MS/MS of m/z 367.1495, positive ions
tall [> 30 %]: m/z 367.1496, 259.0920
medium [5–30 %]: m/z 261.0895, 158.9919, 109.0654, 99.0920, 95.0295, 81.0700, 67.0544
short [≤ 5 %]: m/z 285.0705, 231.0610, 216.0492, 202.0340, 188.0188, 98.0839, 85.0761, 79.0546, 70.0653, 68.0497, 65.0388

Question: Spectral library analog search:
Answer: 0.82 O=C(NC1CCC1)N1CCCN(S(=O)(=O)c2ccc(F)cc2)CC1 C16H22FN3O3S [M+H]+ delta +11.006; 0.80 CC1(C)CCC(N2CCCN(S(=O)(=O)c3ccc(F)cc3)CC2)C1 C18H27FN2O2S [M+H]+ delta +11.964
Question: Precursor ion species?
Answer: [M+H]+
Question: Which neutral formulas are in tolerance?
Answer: C18H23FN2O3S (+2.4 ppm), C10H19FN8O6 (+2.9 ppm), C10H22N8O5S (-3.2 ppm), C21H19F5 (+4.2 ppm), C19H16F2N6 (+4.8 ppm); 95 CHNOPSFCl formulas within 10 ppm
Question: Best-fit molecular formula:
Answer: C18H23FN2O3S
Question: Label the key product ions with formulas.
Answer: 259.0920 C11H16FN2O2S+, 99.0920 C5H11N2+, 67.0544 C5H7+
Question: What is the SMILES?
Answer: O=C(CC1C=CCC1)N1CCCN(S(=O)(=O)c2ccc(F)cc2)CC1
Question: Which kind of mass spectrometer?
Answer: Bruker timsTOF Pro 2
Question: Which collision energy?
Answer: stepped 20/40/60 eV
Question: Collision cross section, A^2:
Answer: 180.4
